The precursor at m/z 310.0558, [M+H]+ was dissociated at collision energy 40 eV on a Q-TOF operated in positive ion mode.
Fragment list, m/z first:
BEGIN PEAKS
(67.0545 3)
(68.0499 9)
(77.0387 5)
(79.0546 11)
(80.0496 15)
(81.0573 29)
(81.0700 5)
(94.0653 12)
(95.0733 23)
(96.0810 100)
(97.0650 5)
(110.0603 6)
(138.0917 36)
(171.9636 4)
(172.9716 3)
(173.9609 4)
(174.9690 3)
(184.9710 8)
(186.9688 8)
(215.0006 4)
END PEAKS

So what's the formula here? C13H16BrN3O
Give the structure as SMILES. Cc1noc(C)c1C(C)CNc1ccc(Br)cn1
